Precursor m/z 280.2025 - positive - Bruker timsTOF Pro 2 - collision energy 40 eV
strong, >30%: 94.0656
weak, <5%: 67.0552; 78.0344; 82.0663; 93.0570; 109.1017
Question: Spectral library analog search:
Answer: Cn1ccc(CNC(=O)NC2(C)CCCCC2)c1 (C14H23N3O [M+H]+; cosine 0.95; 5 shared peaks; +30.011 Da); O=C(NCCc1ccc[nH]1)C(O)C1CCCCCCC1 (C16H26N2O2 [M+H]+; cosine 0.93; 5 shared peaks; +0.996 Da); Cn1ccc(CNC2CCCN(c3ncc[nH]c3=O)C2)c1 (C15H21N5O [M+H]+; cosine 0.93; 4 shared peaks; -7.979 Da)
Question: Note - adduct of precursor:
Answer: [M+H]+
Question: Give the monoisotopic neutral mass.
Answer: 279.1947
Question: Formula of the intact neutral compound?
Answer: C15H25N3O2
Question: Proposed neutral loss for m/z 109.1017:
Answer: C7H13N3O2
Question: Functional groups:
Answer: urea
Question: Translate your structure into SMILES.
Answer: CC(C)C1OCCC1CNC(=O)NCc1ccn(C)c1
Question: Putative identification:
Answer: 1-[(1-methyl-1H-pyrrol-3-yl)methyl]-3-{[(2R,3R)-2-(propan-2-yl)oxolan-3-yl]methyl}urea
